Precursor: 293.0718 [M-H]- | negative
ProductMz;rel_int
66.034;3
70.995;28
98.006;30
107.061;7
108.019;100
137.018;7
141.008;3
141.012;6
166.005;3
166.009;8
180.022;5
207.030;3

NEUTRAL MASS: 294.0787
CANDIDATE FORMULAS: C12H14N4O3S (+1.4 ppm), C17H11FN2O2 (-4.7 ppm), C9H13ClF2N6O (-5.7 ppm), C13H15N2O4P (+7.3 ppm), C12H11FN4O4 (+9.0 ppm); 49 CHNOPSFCl formulas within 10 ppm
FORMULA: C12H14N4O3S
SMILES: CC(C)(C(=O)O)n1ccc(NC(=O)c2scnc2C)n1
INSTRUMENT: Bruker timsTOF Pro 2
COLLISION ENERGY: 40 eV
CCS: 184.8
